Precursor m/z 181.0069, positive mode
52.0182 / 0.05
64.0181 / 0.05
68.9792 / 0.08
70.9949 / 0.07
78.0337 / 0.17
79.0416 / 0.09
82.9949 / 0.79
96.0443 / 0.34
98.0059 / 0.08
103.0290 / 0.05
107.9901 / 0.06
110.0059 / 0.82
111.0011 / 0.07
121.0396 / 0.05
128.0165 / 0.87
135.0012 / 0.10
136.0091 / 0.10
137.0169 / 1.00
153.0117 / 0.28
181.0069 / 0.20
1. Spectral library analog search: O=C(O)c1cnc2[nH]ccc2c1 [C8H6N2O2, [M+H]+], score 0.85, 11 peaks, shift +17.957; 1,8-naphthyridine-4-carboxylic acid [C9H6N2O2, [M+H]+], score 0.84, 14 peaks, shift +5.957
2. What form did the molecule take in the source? [M+H]+
3. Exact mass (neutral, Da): 179.9993
4. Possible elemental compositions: C7HF5 (-1.2 ppm), C7H4N2O2S (+1.5 ppm), C6H6ClFO3 (+3.7 ppm), C5H6FO4P (+4.7 ppm), C4H5FN2O3S (-4.8 ppm)
5. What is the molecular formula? C7H4N2O2S
6. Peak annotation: 153.0117 C6H5N2OS+; 137.0169 C6H5N2S+; 135.0012 C6H3N2S+
7. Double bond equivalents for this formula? 7
8. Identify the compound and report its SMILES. O=C(O)c1ccnc2ncsc12
9. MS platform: Orbitrap ID-X
10. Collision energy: NCE 60
